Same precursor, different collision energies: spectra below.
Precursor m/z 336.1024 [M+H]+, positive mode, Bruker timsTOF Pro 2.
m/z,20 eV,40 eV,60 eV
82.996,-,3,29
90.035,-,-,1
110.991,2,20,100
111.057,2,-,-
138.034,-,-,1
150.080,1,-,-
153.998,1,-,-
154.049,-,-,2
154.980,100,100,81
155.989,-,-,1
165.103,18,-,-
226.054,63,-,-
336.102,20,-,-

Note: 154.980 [C6H3O3S+] is the top peak at low CE, replaced by 110.991 [C5H3OS+] once the energy is high.
Assign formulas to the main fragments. 226.054 C10H12NO3S+, 165.103 C9H13N2O+, 154.980 C6H3O3S+, 110.991 C5H3OS+, 82.996 C4H3S+
Deduce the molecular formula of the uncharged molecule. C15H17N3O4S
SMILES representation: CC(C)C(NC(=O)c1ccc(C(=O)O)s1)c1nc(C2CC2)no1
